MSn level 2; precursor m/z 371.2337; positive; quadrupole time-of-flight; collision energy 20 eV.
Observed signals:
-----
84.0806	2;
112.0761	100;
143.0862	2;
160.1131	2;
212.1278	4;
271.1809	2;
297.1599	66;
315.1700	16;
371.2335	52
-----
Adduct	[M+H]+
Fragments	315.1700 C18H23N2O3+, 297.1599 C18H21N2O2+, 212.1278 C11H18NO3+, 112.0761 C6H10NO+
Neutral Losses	C4H8 (butene) to 315.1700
Diagnostic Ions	84.0806 = tetrahydropyridinium (piperidine type)
Formula	C22H30N2O3
Groups	amide; carbamate; benzene ring; piperidine
Smiles	CC(C)COC(=O)N1CCC(C(=O)N2CC3CCC2c2ccccc23)CC1
